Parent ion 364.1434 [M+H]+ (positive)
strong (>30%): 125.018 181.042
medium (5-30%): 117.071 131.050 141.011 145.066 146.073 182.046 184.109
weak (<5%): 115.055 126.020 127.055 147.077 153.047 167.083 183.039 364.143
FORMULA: C18H22ClN3O3
FRAGMENTS: 181.042 C10H10ClO+; 145.066 C10H9O+; 125.018 C7H6Cl+
DIAGNOSTIC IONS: 125.018 = chlorobenzyl
SMILES: CC(C)c1noc(CCC(=O)NC2CCCOc3cc(Cl)ccc32)n1
INSTRUMENT: Bruker timsTOF Pro 2
COLLISION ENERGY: 20/40/60 eV combined
